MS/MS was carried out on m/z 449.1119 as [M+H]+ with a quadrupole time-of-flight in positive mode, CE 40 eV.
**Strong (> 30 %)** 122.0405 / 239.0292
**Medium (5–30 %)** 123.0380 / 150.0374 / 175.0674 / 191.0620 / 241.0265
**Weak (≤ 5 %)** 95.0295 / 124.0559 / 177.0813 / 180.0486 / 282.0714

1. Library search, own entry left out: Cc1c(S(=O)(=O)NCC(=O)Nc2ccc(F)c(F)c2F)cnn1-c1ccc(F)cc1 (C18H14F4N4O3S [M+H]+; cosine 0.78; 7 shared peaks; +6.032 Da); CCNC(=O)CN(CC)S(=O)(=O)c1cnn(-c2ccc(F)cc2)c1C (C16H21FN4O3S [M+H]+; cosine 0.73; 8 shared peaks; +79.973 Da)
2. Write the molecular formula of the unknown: C20H21FN4O3S2
3. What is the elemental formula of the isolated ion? C20H22FN4O3S2+
4. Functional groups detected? amide, sulfonamide, thioether, benzene ring, pyrazole, aryl fluoride
5. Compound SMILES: CSc1ccccc1NC(=O)CN(C)S(=O)(=O)c1cnn(-c2ccc(F)cc2)c1C
